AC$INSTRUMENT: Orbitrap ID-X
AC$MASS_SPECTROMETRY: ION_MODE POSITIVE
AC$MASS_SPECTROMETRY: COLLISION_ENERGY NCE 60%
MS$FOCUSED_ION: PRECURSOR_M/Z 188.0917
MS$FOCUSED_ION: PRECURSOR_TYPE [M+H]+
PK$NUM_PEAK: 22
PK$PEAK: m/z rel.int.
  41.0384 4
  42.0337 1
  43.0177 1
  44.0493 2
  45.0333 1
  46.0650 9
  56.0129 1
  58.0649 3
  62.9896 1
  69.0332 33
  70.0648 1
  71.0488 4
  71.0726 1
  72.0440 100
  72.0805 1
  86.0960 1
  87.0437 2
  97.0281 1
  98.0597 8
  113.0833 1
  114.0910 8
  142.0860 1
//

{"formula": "C8H13NO4", "smiles": "CN(C)C(=O)C1CCC(C(=O)O)O1"}
